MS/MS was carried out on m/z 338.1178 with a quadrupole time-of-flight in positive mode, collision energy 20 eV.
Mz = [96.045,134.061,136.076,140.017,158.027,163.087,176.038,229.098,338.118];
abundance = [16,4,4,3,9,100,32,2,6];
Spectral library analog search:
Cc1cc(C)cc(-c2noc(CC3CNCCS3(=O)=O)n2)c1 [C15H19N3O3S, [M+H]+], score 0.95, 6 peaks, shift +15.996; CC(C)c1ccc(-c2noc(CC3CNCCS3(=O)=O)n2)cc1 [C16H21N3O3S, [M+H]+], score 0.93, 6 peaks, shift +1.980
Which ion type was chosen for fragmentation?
[M+H]+
What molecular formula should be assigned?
C15H19N3O4S
Assign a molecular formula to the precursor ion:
C15H20N3O4S+
Which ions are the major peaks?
163.087 C9H11N2O+
Structure, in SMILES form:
n1oc(CC2CNCCS2(=O)=O)nc1-c1ccc(C)cc1OC
